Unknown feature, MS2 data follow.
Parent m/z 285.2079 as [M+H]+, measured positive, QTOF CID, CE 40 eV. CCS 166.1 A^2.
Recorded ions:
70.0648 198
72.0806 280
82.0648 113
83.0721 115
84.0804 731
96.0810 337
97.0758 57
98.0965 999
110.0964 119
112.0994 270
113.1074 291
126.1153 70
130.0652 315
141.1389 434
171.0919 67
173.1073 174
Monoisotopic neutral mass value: 284.2001
Composition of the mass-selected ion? C17H25N4+
Key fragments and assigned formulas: 141.1389 C8H17N2+; 98.0965 C6H12N+; 84.0804 C5H10N+
Write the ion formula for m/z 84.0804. C5H10N+
Anyone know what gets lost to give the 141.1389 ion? C9H8N2
What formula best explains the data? C17H24N4
RDBE: 8
functional_groups: tertiary amine, aniline nitrogen, benzene ring, pyridine, piperazine
Compound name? N-[1-(1,4-dimethylpiperazin-2-yl)ethyl]quinolin-4-amine
Structure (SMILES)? CC(Nc1ccnc2ccccc12)C1CN(C)CCN1C
